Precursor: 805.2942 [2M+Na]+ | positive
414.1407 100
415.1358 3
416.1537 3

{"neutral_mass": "391.1508", "formula": "C20H20F3N3O2", "instrument": "Bruker timsTOF Pro 2", "collision_energy": "40 eV", "ccs": "264.3"}
